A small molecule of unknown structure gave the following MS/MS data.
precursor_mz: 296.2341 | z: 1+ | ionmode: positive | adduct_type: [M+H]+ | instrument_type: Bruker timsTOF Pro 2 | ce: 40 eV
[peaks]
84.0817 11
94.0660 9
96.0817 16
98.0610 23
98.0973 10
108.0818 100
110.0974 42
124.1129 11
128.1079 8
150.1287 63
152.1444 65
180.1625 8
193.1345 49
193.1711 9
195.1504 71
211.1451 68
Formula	C16H29N3O2
Smiles	O=C(CN1CCC(O)(CN2CCCCC2)CC1)NC1CC1
Name	N-cyclopropyl-2-{4-hydroxy-4-[(piperidin-1-yl)methyl]piperidin-1-yl}acetamide
